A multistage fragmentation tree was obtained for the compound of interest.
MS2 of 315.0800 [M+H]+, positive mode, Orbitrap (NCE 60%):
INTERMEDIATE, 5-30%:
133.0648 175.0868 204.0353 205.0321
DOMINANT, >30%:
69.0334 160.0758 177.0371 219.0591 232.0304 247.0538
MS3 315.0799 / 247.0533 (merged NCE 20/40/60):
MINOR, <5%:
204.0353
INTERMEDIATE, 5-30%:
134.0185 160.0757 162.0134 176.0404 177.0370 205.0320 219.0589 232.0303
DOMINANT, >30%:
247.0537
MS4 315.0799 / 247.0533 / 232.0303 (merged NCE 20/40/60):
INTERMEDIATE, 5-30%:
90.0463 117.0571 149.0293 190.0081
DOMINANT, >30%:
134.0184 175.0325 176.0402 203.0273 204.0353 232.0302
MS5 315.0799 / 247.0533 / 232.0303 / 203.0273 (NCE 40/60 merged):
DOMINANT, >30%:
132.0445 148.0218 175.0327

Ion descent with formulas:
C16H15N2O3S+, minus C4H4O gives C12H11N2O2S+, minus CH3 gives C11H8N2O2S+, minus CHO gives C10H7N2OS+
From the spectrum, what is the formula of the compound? C16H14N2O3S
What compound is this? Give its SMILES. COc1ccc2oc(-c3csc(NC(=O)C4CC4)n3)cc2c1
